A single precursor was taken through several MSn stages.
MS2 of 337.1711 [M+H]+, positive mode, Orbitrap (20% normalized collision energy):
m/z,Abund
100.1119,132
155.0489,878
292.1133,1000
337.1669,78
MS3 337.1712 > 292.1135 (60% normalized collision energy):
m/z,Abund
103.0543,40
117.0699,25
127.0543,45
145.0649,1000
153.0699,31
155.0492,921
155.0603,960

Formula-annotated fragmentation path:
C21H22FN2O+ -(C2H7N)-> C19H15FNO+
formula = C21H21FN2O
smiles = CN(C)C(CNC(=O)c1ccc2ccccc2c1)c1ccc(F)cc1
